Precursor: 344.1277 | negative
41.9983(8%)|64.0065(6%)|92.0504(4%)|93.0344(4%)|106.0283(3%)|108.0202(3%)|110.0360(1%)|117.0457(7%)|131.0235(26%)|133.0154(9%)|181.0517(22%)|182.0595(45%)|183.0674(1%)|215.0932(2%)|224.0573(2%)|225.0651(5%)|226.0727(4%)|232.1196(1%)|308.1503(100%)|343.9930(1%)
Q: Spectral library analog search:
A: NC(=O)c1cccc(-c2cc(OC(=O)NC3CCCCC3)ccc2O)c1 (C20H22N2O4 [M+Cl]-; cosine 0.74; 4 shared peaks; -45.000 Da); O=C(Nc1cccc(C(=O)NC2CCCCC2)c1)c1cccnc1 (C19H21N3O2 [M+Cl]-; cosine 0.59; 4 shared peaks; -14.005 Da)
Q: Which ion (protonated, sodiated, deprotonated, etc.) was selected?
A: [M+Cl]-
Q: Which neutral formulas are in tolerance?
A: C13H24FNO6 (-1.5 ppm), C12H19F4N5 (+2.1 ppm), C17H19N5O (-2.1 ppm), C9H21ClFN9 (-3.1 ppm), C14H28FNOS2 (-4.3 ppm); 11 CHNOPSFCl formulas within 5 ppm
Q: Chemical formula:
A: C17H19N5O
Q: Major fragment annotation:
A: 308.1503 C17H18N5O-, 182.0595 C10H6N4-, 131.0235 C5HN5-
Q: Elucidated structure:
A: c1ccccc1Oc1nc(NC2CCCCC2)c2[nH]cnc2n1
Q: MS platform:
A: Orbitrap ID-X, MSn scans merged into one pseudo-MS2
Q: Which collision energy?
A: merged NCE 15/20/40/60
